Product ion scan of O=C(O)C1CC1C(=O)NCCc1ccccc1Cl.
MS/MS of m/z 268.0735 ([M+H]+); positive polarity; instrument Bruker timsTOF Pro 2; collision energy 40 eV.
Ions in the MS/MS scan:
    m=103.0548 i=100 C8H7+
    m=139.0318 i=98 C8H8Cl+
    m=77.0392 i=16 C6H5+
    m=113.0237 i=12 C5H5O3+
    m=104.0624 i=3 C8H8+
